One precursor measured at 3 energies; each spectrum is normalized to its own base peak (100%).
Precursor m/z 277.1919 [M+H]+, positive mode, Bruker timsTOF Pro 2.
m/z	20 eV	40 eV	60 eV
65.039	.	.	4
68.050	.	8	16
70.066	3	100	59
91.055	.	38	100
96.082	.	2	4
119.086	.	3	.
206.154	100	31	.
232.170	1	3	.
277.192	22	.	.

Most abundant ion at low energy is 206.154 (C13H20NO+); at high energy it is 91.055 (C7H7+).
- Write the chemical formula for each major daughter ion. 206.154 C13H20NO+; 91.055 C7H7+; 70.066 C4H8N+; 68.050 C4H6N+
- Which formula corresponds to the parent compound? C16H24N2O2
- Can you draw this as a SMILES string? CC(N)C(=O)N1CCC(OCCCc2ccccc2)C1
- Library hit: (2R)-2-amino-1-[3-(3-phenylpropoxy)pyrrolidin-1-yl]propan-1-one
